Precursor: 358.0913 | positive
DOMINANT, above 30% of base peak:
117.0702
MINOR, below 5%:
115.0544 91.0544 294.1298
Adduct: [M+H]+
Formula: C19H16FNO3S
Fragments: 117.0702 C9H9+
Smiles: O=S(=O)(CC=Cc1ccccc1)Cc1coc(-c2ccc(F)cc2)n1
Instrument: Bruker timsTOF Pro 2
Collision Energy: 20 eV
Ccs: 178.0
